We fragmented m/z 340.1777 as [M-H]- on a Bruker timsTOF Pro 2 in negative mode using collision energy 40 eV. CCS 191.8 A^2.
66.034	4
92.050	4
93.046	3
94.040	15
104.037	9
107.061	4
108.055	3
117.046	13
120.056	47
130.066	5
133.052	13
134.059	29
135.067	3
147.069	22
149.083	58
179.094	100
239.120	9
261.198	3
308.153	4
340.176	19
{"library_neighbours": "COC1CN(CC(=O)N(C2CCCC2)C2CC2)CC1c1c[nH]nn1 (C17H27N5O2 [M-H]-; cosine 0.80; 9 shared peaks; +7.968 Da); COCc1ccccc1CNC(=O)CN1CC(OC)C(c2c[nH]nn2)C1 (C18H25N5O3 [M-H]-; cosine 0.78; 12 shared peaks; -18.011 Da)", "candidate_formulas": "C18H23N5O2 (-0.6 ppm), C13H26F3N5S (-3.3 ppm), C11H28N5O5P (+6.4 ppm); 29 CHNOPSFCl formulas within 10 ppm", "formula": "C18H23N5O2", "smiles": "c1cccc2c1CCN(C(=O)CN1CC(OC)C(c3c[nH]nn3)C1)C2"}
